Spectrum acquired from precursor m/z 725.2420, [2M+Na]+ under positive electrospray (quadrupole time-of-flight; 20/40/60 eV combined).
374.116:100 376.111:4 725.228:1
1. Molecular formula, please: C16H19ClFN5O
